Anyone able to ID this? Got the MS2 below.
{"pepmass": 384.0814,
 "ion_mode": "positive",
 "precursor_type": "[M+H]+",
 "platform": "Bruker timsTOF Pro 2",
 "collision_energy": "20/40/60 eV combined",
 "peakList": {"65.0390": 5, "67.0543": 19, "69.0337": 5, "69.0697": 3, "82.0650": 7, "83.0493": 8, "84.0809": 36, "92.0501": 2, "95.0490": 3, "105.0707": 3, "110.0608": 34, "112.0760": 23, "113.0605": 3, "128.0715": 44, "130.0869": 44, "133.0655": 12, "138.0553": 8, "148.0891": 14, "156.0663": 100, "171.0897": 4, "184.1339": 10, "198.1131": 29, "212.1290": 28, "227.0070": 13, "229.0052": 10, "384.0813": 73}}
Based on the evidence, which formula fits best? C17H22BrNO4. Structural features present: carboxylic acid; amide; benzene ring; piperidine; aryl bromide. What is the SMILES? CC(C)C(Oc1ccccc1Br)C(=O)N1CCC(C(=O)O)CC1.
